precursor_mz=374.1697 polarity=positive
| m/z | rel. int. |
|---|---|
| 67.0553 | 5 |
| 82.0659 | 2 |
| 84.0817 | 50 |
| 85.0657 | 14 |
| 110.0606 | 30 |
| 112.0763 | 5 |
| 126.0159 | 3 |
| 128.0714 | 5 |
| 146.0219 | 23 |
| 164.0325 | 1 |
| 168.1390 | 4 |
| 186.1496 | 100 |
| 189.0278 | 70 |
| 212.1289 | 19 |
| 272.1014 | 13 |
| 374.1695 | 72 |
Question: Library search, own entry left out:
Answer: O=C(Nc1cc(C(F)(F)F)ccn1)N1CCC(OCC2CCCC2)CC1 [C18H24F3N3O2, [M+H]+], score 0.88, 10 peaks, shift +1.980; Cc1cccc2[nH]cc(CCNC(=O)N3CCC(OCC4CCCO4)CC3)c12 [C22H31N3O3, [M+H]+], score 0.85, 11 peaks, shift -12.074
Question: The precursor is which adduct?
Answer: [M+H]+
Question: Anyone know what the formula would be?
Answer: C17H22F3N3O3
Question: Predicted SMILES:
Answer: O=C(Nc1cc(C(F)(F)F)ccn1)N1CCC(OCC2CCCO2)CC1
Question: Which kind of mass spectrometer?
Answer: Bruker timsTOF Pro 2
Question: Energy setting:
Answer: 20/40/60 eV combined
Question: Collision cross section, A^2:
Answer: 176.6
